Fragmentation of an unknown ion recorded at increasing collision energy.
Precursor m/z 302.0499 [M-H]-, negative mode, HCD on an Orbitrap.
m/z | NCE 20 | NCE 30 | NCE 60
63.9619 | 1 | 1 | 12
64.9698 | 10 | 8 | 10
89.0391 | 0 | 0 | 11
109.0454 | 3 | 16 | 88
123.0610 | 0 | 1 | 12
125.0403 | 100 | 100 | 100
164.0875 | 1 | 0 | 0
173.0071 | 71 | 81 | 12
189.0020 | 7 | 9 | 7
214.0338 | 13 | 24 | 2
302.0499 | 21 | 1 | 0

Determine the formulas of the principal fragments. 109.0454 C7H6F-; 89.0391 C7H5-; 63.9619 O2S-. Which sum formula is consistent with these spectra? C12H14FNO5S. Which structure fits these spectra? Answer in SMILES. Cc1cc(F)cc(S(=O)(=O)N2CCOCC2C(=O)O)c1.
